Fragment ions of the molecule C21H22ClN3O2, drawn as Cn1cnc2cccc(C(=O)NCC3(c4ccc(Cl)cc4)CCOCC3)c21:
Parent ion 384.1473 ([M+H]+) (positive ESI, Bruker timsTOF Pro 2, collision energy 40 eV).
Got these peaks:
tall (over 30%): 384.148, 132.068
medium (5 to 30%): 188.082, 159.056, 146.083, 131.061
short (up to 5%): 176.082, 161.095, 145.040
